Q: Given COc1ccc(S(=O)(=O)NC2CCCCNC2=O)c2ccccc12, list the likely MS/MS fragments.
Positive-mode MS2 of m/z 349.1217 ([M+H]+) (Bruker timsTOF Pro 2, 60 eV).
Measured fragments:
84.0816 (11, C5H10N+), 88.0319 (2), 91.0550 (6), 102.0468 (6), 111.0926 (4, C6H11N2+), 114.0473 (78, C9H6+), 117.0708 (8, C9H9+), 119.0497 (4), 127.0552 (100, C10H7+), 129.0346 (3), 130.0423 (30), 142.0422 (74, C10H6O+), 145.0657 (74, C10H9O+), 157.0657 (53, C11H9O+), 163.0546 (2), 173.0607 (38), 174.0128 (2, C10H6OS+)
Ion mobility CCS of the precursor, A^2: 179.1
